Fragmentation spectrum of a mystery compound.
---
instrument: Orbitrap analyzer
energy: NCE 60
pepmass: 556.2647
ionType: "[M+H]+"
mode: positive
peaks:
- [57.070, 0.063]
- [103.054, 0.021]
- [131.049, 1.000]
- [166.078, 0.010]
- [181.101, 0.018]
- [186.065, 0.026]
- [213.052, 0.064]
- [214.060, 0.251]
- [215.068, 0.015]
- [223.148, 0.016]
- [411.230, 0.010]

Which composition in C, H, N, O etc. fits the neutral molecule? C32H36F3NO4
What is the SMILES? c1cc(C(C)(C)C)ccc1-c1c(C)cc(OC(CCC(F)(F)F)c2ccc(C(=O)NCCC(=O)O)cc2)cc1C
Assigned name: Adomeglivant
